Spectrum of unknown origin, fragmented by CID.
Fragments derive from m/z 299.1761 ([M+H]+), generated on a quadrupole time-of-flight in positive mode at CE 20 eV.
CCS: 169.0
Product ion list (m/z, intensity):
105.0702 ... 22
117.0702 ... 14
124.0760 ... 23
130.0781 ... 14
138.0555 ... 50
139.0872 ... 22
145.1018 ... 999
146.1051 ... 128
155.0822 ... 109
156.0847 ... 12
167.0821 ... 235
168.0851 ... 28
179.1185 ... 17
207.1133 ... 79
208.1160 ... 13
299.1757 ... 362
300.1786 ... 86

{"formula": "C18H22N2O2", "smiles": "Cc1cccc(C2CCCN2C(=O)c2cc(C(C)C)on2)c1"}
